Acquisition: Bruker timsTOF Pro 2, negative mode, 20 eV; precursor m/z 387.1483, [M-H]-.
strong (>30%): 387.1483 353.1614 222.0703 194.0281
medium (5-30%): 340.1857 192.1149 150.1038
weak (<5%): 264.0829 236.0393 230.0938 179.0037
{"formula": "C19H24N4O3S", "smiles": "COc1ccc(NC(=O)CSCC(=O)Nc2c3c(nn2C)CCCC3)cc1", "name": "2-({[(4-methoxyphenyl)carbamoyl]methyl}sulfanyl)-N-(2-methyl-4,5,6,7-tetrahydro-2H-indazol-3-yl)acetamide"}
